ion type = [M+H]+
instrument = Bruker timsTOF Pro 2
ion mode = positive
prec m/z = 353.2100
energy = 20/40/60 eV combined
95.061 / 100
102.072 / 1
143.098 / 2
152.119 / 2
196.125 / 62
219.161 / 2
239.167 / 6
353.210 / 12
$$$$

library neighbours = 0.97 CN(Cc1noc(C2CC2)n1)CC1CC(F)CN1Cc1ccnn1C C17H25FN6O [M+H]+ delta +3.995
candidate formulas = C16H25FN6O2 (+1.2 ppm), C19H32N2S2 (+5.8 ppm), C18H31F3OS (-5.8 ppm); 37 CHNOPSFCl formulas within 10 ppm
formula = C16H25FN6O2
fragments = 239.167 C12H20FN4+; 196.125 C10H15FN3+; 95.061 C5H7N2+
smiles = COCc1nc(CN(C)CC2CC(F)CN2Cc2ccnn2C)no1
